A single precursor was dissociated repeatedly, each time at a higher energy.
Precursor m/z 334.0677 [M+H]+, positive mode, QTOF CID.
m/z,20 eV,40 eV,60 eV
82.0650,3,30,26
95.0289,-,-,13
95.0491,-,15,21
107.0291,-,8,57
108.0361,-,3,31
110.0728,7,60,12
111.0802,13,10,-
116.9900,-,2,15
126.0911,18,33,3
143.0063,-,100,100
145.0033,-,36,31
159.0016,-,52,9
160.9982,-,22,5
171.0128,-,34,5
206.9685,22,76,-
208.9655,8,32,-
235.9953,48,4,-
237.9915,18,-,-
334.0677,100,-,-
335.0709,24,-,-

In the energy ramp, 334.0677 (C14H18ClFNO3S+) starts as the base peak and 143.0063 (C7H5ClF+) ends as it.
{"formula": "C14H17ClFNO3S", "smiles": "Cc1cc(S(=O)(=O)N2CCC3(CCOC3)C2)c(Cl)cc1F"}
